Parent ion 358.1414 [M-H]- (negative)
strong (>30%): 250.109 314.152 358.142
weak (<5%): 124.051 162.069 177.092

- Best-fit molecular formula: C18H21N3O5
- Structure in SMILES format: COc1cc2c(cc1OC)C(CC(=O)O)N(C(=O)Cn1cccn1)CC2
- Which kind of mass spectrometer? Bruker timsTOF Pro 2
- Energy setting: 20 eV
- CCS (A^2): 186.9
